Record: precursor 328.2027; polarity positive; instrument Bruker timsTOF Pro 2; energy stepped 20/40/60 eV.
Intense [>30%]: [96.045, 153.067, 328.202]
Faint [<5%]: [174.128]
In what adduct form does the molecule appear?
[M+H]+
What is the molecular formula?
C19H25N3O2
Enter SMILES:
Cn1cc(CN2CCCCC2Cc2ccccc2)c(=O)n(C)c1=O
